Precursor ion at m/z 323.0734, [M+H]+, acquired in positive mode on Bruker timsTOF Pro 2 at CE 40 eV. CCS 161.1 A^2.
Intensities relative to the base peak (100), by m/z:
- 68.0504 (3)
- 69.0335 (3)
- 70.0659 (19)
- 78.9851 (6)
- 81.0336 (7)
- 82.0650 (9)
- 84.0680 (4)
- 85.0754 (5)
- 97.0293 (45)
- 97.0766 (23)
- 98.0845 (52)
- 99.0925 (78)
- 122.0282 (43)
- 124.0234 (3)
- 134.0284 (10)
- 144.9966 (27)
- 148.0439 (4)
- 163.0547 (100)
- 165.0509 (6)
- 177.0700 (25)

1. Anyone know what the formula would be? C11H18N2O5S2
2. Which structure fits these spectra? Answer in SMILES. Cc1ccc(S(=O)(=O)N2CCCN(S(C)(=O)=O)CC2)o1
